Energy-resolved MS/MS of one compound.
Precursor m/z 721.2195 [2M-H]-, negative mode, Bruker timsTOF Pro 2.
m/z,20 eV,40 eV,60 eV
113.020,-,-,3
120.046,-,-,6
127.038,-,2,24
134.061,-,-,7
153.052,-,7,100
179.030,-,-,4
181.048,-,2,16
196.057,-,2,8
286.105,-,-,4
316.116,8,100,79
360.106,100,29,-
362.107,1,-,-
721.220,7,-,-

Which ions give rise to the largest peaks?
153.052 C9H7F2-
MolecularFormula:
C19H17F2NO4
In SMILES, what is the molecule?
COc1ccc(CNC(=O)C2CC2c2ccc(F)c(F)c2)cc1C(=O)O
